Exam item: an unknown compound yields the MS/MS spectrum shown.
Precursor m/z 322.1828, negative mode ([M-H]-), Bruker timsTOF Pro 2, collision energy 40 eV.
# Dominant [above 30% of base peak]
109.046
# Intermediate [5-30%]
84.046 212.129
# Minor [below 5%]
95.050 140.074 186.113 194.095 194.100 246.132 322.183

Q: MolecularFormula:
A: C18H26FNO3
Q: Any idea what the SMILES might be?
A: CC(CC(=O)NC1(CCO)CCOCC1)Cc1cccc(F)c1
